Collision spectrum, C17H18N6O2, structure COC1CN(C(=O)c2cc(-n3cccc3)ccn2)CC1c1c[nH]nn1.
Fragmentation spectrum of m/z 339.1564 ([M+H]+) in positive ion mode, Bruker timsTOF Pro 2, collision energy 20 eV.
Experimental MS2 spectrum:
108.069 (17), 143.061 (35), 171.056 (19), 200.082 (22), 244.109 (7), 253.109 (8), 261.114 (33), 262.112 (8), 279.125 (24), 294.125 (26), 311.151 (20), 339.157 (100)
CCS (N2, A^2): 181.2
